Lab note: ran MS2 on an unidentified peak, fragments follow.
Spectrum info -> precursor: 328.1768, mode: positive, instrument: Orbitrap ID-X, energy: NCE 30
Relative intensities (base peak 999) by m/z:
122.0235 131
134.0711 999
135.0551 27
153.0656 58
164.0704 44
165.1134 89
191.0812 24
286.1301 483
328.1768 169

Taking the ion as [M+H]+, the neutral mass is 328.1768 - 1.0073 = 327.1695 Da.
Elemental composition C17H21N5O2 (0.0 ppm, RDBE 10), picked from 14 formulas within 5 ppm.
So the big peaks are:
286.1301 C14H16N5O2+, loss of propene (C3H6)
165.1134 C8H13N4+, loss of C9H9NO2
164.0704 C9H10NO2+, loss of C8H12N4
153.0656 C7H9N2O2+, loss of C10H13N3
134.0711 C7H8N3+, loss of C10H14N2O2
122.0235 C6H4NO2+, loss of C11H18N4
Structure: CC(C)Oc1ccc(C(=O)N(C)C2CN(c3cnccn3)C2)cn1 (C17H21N5O2).
